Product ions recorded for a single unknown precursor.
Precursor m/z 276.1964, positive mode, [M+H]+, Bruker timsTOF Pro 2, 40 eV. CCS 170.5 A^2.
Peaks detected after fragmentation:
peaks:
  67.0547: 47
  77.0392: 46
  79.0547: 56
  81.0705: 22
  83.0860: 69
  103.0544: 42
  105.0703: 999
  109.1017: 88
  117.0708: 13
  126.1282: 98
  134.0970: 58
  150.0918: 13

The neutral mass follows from [M+H]+ as 276.1964 - 1.0073 = 275.1891 Da.
Within 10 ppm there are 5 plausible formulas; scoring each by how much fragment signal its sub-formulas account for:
C10H25N7S -0.3 ppm, 24%
C17H25NO2 +2.2 ppm, 99%
C12H26ClN5 +5.3 ppm, 21%
C10H22FN7O +7.8 ppm, 24%
Selected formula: C17H25NO2 (error +2.2 ppm, RDBE 6).
Can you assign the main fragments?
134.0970 C9H12N+, loss of C8H14O2
126.1282 C8H16N+, loss of C9H10O2
109.1017 C8H13+, loss of C9H13NO2
105.0703 C8H9+, loss of C9H17NO2
83.0860 C6H11+, loss of C11H15NO2
79.0547 C6H7+, loss of C11H19NO2
67.0547 C5H7+, loss of C12H19NO2
Annotated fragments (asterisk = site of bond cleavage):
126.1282 *NCC(*)C1CCCCC1
109.1017 *CC(*)C1CCCCC1
105.0703 *Cc1cccc(C)c1
83.0860 *C1CCCCC1
Formula C17H25NO2 - structure Cc1cccc(CC(=O)NCC(O)C2CCCCC2)c1.
